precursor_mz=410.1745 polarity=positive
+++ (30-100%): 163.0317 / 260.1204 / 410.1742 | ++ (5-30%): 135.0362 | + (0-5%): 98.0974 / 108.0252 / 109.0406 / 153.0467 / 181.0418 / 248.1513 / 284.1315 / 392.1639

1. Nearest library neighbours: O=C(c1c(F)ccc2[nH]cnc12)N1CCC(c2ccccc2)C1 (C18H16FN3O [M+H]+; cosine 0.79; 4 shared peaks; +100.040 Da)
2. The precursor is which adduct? [M+H]+
3. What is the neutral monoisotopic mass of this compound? 409.1663
4. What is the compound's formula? C20H20FN7O2
5. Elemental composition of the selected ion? C20H21FN7O2+
6. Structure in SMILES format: n1c(C2CCCCCN2C(=O)c2cc(F)cc3[nH]cnc23)noc1-c1cnn(C)c1
7. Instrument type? Bruker timsTOF Pro 2
8. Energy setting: 20/40/60 eV combined
9. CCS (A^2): 200.5
